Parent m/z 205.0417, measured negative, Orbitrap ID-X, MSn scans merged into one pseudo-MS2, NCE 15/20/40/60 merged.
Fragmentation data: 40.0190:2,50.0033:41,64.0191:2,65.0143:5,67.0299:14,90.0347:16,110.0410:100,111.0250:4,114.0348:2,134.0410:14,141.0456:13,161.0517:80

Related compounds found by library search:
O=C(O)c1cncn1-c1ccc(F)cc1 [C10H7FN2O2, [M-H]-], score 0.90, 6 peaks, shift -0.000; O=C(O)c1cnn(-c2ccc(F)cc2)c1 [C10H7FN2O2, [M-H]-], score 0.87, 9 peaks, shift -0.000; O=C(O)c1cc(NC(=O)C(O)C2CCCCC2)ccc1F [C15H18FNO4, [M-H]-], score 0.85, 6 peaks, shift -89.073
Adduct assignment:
[M-H]-
Based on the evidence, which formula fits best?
C10H7FN2O2
Parent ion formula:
C10H6FN2O2-
Substructure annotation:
carboxylic acid; benzene ring; imidazole; aryl fluoride
What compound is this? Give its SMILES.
O=C(O)c1cc(F)ccc1-n1ccnc1
